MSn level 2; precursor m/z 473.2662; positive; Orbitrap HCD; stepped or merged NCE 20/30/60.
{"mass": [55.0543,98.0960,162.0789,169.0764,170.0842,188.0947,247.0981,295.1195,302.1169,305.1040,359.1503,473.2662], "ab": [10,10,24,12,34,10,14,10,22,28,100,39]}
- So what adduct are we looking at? [M+H]+
- m/z 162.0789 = C9H10N2O+
- Formula: C27H32N6O2
- Total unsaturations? 15
- Substructures: amide, methoxy, primary amine, benzene ring, pyridine, piperidine, imidazole
- Resolved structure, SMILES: COc1cc(C(=O)N2CC(N)CCC2C)cc2nc(-c3cc4cccnc4n3CC3CC3)n(C)c12
